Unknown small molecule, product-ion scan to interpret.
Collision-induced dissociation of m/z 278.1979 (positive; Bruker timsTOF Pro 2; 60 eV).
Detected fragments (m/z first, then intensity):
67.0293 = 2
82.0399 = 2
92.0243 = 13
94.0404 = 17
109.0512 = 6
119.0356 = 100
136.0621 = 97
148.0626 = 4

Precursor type [M+H]+; M(neutral) = 278.1979 - 1.0073 = 277.1906 Da.
We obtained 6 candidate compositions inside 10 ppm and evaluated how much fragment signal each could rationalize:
C14H23N5O +1.3 ppm, 100%
C12H28N3O2P -4.7 ppm, 86%
C13H28ClN3O -5.3 ppm, 86%
We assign C14H23N5O, which fits the MS/MS peaks best (+1.3 ppm; RDBE = 6).
Assign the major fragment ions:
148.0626 C6H6N5+, loss of C8H18O
136.0621 C5H6N5+, loss of C9H18O; protonated adenine
119.0356 C5H3N4+, loss of C9H21NO
Record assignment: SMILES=CCC(O)(CC)Cn1cnc2c(NC(C)C)ncnc21; formula=C14H23N5O
